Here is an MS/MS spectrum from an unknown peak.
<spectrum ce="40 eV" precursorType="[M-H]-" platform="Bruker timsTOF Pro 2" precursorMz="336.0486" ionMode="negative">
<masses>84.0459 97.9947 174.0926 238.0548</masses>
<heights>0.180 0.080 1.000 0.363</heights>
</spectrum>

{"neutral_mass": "337.0555", "precursor_ion": "C14H14N3O3S2-", "fragments": "238.0548 C11H12NO3S-, 174.0926 C11H12NO-, 97.9947 C3H2N2S-, 84.0459 C4H6NO-", "formula": "C14H15N3O3S2", "rdbe": "9", "groups": "amide; sulfonamide; benzene ring; thiazole", "smiles": "O=C(NCc1ccc(S(=O)(=O)Nc2nccs2)cc1)C1CC1", "name": "N-({4-[(1,3-thiazol-2-yl)sulfamoyl]phenyl}methyl)cyclopropanecarboxamide"}
